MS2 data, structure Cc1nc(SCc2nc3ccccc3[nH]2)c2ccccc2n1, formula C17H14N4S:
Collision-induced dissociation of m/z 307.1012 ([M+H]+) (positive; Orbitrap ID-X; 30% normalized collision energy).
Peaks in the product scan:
(131.0602 1.00)[C8H7N2+] (177.0481 0.12)[C9H9N2S+] (273.1138 0.03) (274.1215 0.08) (307.1013 0.05)[C17H15N4S+]
